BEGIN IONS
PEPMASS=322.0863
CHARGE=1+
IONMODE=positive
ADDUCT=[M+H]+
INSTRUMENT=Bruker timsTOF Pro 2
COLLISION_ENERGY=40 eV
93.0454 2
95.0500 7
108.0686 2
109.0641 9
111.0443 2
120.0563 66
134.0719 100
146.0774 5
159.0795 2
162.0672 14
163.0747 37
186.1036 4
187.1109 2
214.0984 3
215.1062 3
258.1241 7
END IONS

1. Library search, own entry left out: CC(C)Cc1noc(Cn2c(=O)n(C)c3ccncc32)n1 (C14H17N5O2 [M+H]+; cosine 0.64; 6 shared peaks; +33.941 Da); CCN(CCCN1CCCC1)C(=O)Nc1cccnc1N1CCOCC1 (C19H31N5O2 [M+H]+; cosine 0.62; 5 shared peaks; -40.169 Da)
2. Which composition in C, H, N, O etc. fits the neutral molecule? C14H15N3O4S
3. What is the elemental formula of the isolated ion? C14H16N3O4S+
4. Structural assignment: Cc1cc(S(=O)(=O)N2CCC(=O)Nc3cccnc32)c(C)o1
